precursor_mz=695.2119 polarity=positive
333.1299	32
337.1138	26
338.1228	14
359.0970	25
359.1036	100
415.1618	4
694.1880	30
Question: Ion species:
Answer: [2M+Na]+
Question: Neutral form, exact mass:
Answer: 336.1110
Question: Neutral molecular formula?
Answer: C19H16N2O4
Question: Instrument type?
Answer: Bruker timsTOF Pro 2
Question: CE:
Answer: 20/40/60 eV combined
Question: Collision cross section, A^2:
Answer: 243.4
